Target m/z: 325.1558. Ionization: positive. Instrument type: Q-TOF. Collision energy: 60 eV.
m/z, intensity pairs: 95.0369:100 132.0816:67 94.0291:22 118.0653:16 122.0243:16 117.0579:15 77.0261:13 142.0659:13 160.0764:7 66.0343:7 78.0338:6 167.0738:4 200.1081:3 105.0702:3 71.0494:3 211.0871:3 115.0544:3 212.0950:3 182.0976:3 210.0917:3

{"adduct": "[M+H]+", "neutral_mass": "324.1474", "formula": "C19H20N2O3", "groups": "amide, benzene ring, pyridine", "smiles": "C1OCCC1Oc1cc(C(=O)N2CCc3c(C)cccc32)ccn1"}
